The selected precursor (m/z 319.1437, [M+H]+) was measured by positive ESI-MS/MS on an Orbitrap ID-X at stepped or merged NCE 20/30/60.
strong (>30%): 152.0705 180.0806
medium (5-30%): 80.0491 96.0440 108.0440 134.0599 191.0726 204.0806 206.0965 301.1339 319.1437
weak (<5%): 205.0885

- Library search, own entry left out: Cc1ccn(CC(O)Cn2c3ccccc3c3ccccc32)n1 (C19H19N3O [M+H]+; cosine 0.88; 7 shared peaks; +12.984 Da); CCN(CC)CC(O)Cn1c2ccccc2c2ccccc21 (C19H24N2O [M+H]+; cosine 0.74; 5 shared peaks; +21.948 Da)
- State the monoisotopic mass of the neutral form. 318.1368
- Molecular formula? C20H18N2O2
- Which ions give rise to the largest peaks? 301.1339 C20H17N2O+; 206.0965 C15H12N+; 191.0726 C14H9N+; 180.0806 C13H10N+; 152.0705 C8H10NO2+; 108.0440 C6H6NO+; 96.0440 C5H6NO+; 80.0491 C5H6N+
- Groups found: alcohol; benzene ring; pyridine; indole
- What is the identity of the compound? 1-(9H-carbazol-9-yl)-3-(pyridin-2-yloxy)propan-2-ol
- SMILES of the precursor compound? OC(COc1ccccn1)Cn1c2ccccc2c2ccccc21
